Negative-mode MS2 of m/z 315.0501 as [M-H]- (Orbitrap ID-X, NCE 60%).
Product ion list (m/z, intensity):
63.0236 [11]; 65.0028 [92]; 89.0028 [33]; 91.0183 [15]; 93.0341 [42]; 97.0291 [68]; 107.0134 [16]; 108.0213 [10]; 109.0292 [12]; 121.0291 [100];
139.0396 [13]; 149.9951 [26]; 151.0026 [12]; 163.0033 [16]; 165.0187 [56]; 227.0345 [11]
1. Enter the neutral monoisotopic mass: 316.0583
2. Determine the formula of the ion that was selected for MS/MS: C16H11O7-
3. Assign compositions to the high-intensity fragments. 165.0187 C8H5O4-, 163.0033 C8H3O4-, 107.0134 C6H3O2-, 93.0341 C6H5O-, 89.0028 C6HO-
4. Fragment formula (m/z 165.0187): C8H5O4-
5. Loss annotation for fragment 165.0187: C8H6O3
6. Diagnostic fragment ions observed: 151.0026 = flavonoid A-ring RDA ion (1,3A-)
7. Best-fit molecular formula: C16H12O7
8. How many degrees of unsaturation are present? 11
9. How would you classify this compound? Flavones
10. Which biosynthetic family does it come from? Shikimates and Phenylpropanoids; Flavonoids; Flavonols
11. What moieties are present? phenol; methoxy; benzene ring
12. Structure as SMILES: COc1cc(O)c2c(=O)c(O)c(-c3ccc(O)c(O)c3)oc2c1
13. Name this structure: Rhamnetin
